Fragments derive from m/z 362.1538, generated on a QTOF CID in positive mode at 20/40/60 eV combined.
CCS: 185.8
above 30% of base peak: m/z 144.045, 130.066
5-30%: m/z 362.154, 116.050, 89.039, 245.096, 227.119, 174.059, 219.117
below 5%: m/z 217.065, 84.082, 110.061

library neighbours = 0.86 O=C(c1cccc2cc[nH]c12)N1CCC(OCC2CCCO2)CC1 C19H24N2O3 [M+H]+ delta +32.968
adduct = [M+H]+
neutral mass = 361.1460
formula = C18H23N3O3S
precursor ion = C18H24N3O3S+
rdbe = 9
smiles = O=C(c1cc2ccccc2[nH]1)N1CCC(N2CCS(=O)(=O)CC2)CC1
